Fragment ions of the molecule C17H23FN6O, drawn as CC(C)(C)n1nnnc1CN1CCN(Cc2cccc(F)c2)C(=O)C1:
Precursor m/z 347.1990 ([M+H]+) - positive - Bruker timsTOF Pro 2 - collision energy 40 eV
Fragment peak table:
major, >30%: 109.046 [C7H6F+] / 193.114 [C11H14FN2+]. moderate, 5-30%: 123.061 [C8H8F+] / 125.083 / 140.095 / 150.071 [C9H9FN+] / 152.088 [C9H11FN+] / 178.093 [C10H11FN2+] / 209.107 / 221.110 [C12H14FN2O+]. minor, <5%: 111.054 [C5H7N2O+] / 126.081 / 138.070 [C8H9FN+] / 164.091 / 166.106 / 206.118 [C10H14N4O+].
CCS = 191.8
